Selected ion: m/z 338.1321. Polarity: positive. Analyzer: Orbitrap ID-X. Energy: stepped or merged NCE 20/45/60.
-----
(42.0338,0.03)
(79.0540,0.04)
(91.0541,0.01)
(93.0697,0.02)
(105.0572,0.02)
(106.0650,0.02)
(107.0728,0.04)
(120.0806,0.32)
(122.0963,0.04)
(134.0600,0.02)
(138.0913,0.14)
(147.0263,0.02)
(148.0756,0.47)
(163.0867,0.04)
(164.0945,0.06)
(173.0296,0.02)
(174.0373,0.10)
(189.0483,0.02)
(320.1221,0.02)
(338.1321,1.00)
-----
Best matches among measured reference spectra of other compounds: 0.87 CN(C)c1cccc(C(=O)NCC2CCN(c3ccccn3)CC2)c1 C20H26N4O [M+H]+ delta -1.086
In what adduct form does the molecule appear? [M+H]+
Molecular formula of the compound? C19H19N3OS
Which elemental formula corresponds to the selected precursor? C19H20N3OS+
Can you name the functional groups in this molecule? amide; aniline nitrogen; benzene ring; pyridine; thiophene
Q: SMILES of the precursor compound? c1ccc(N(C)C)cc1C(=O)NCc1cncc(-c2cccs2)c1
